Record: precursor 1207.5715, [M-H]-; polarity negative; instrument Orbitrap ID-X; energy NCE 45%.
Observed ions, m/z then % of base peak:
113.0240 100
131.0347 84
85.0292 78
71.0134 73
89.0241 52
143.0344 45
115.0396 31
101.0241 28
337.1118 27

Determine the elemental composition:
C57H92O27
Give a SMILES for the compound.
C1(O)C(O)COC(OC(=O)C23CCC(C)(C)CC2C2=CCC4C5(C)CC(O)C(OC6OC(CO)C(O)C(O)C6O)C(C)(CO)C5C(O)CC4(C)C2(C)CC3)C1OC1OC(C)C(OC2OCC(O)C(OC3OCC(O)(CO)C3O)C2O)C(O)C1O
Name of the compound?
Butyroside A
Which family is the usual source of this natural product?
Sapotaceae
